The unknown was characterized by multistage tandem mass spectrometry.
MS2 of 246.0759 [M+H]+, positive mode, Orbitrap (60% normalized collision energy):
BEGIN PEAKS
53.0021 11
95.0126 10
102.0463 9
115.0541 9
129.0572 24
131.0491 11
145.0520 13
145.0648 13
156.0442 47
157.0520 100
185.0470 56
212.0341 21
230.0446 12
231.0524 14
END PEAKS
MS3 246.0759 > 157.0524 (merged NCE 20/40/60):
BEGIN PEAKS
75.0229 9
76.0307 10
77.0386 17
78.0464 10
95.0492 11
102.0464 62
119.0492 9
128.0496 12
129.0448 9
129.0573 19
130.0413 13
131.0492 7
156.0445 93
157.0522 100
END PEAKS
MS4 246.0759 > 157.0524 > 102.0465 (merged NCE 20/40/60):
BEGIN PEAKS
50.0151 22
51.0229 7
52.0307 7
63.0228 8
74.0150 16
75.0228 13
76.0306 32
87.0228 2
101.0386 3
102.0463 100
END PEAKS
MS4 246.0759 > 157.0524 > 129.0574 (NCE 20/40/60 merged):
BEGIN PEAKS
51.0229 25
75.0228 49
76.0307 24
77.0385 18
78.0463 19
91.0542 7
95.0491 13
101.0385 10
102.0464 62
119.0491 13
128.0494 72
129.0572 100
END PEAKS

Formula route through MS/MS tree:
C13H12NO4+ -(C3H5O3)-> C10H7NO+ -(C2HNO)-> C8H6+
C13H12NO4+ -(C3H5O3)-> C10H7NO+ -(CO)-> C9H7N+
formula	C13H11NO4
smiles	O=c1[nH]c(-c2ccccc2OC)ccc1C(=O)O
name	6-(2-methoxyphenyl)-2-oxo-1,2-dihydropyridine-3-carboxylic acid
